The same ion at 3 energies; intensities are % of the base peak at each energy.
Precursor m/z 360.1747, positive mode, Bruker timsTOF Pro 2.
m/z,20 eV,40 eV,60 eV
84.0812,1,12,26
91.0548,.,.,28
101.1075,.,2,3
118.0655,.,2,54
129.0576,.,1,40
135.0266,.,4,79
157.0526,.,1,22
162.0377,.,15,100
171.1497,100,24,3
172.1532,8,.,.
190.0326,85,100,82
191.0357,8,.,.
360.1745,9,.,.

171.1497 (C9H19N2O+) dominates at low energy and 162.0377 (C9H8NS+) at high energy.
Which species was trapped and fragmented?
[M+H]+
State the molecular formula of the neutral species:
C19H25N3O2S
Suggested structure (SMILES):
Cc1ccc(-c2c[nH]cc2C(=O)N2CCC(NC(=O)C(C)C)CC2)s1
Which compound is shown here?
2-methyl-N-{1-[4-(5-methylthiophen-2-yl)-1H-pyrrole-3-carbonyl]piperidin-4-yl}propanamide
